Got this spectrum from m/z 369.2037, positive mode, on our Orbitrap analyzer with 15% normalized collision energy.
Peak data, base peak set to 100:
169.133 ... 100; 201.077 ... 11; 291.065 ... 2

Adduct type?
[M+H]+
What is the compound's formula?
C19H24N6O2
Elucidated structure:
Cc1cc(NC(=O)N2CCCC(N3CCCC3=O)C2)n(-c2ccccn2)n1
